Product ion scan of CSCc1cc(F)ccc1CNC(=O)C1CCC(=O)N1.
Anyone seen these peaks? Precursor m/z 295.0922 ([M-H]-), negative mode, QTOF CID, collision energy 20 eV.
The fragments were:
m/z: 82.0297; Int: 29 | m/z: 109.0407; Int: 211 | m/z: 112.0409; Int: 23 | m/z: 127.0513; Int: 1000 | m/z: 134.0412; Int: 65 | m/z: 136.0568; Int: 202
m/z: 164.0521; Int: 168 | m/z: 201.0469; Int: 143 | m/z: 229.0785; Int: 498 | m/z: 247.0894; Int: 785 | m/z: 249.1044; Int: 971 | m/z: 261.1049; Int: 152
m/z: 280.0688; Int: 146 | m/z: 295.0929; Int: 737
CCS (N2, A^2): 168.5
